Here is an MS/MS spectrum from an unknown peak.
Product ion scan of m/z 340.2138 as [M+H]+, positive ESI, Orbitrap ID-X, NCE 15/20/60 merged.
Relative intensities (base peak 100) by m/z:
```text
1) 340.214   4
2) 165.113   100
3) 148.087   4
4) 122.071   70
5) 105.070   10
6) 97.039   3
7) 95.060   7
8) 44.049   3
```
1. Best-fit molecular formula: C19H25N5O
2. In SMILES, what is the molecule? Cc1ccccc1CC(C)NC(=O)N1CCN(c2cnccn2)CC1
